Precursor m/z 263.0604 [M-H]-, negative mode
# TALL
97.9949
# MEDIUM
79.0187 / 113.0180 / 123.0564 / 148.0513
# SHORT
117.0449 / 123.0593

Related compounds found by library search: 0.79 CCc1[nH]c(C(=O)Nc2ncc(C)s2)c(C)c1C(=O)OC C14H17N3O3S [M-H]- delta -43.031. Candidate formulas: C11H12N4O2S (-1.6 ppm), C9H6F2N8 (-2.5 ppm), C11H9FN4O3 (+6.8 ppm); 33 CHNOPSFCl formulas within 10 ppm. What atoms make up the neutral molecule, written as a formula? C11H12N4O2S. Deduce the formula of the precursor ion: C11H11N4O2S-. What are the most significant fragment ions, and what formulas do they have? 148.0513 C7H6N3O-; 123.0564 C6H7N2O-; 113.0180 C4H5N2S-; 97.9949 C3H2N2S-. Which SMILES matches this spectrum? Cc1csc(NC(=O)c2c(C)c(C)n[nH]c2=O)n1. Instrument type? Bruker timsTOF Pro 2. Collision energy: 60 eV. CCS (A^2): 158.3.
